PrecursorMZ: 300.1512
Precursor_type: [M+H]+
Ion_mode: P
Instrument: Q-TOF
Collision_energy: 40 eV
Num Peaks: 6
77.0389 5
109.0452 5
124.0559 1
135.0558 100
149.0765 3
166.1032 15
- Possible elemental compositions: C11H26ClN3O2S (+1.7 ppm), C17H18FN3O (+1.8 ppm), C14H19F2N3O2 (-2.0 ppm), C9H22FN5O3S (+4.0 ppm), C14H22FN3OS (-9.5 ppm); 26 CHNOPSFCl formulas within 10 ppm
- Molecular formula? C17H18FN3O
- Annotated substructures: amide; benzene ring; pyrazole; aryl fluoride
- Name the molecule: N-{1-[(4-fluorophenyl)methyl]cyclopropyl}-1H,4H,5H,6H-cyclopenta[c]pyrazole-3-carboxamide
- Connectivity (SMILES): O=C(NC1(Cc2ccc(F)cc2)CC1)c1n[nH]c2c1CCC2
